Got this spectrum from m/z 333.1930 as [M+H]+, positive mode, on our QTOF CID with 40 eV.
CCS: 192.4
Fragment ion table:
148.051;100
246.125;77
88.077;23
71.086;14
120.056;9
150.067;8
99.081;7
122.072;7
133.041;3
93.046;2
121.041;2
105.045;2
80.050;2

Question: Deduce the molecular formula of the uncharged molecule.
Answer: C17H24N4O3
Question: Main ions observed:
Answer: 246.125 C13H16N3O2+; 150.067 C7H8N3O+; 148.051 C7H6N3O+; 120.056 C6H6N3+; 88.077 C4H10NO+; 71.086 C5H11+
Question: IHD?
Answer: 8
Question: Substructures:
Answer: tertiary amine, pyridine, morpholine
Question: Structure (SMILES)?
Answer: c1(CC(C)CC)nc(-c2cc(CN3CCOCC3)c[nH]c2=O)no1
